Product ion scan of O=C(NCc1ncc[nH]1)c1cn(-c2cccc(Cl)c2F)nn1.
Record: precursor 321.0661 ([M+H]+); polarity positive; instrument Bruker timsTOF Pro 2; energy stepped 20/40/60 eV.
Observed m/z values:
peak_list <- data.frame(MZ = c(81.0448, 98.0714, 135.0481, 140.9908, 168.0018, 195.9968, 238.0543, 293.0605, 321.0665),
  int = c(100, 3, 3, 3, 7, 7, 3, 2, 17),
  ion = c("C4H5N2+", "C4H8N3+", NA, NA, NA, NA, NA, NA, "C13H11ClFN6O+"))
